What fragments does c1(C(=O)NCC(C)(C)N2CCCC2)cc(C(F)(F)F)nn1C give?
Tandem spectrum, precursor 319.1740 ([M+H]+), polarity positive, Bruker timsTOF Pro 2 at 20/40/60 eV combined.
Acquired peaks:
big peaks (above 30% of base peak): 177.0276 [C6H4F3N2O+] 319.1744 [C14H22F3N4O+] | mid-size peaks (5-30%): 70.0651 [C4H8N+] 72.0809 [C4H10N+] 248.1007 [C10H13F3N3O+] 317.1592
CCS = 175.4
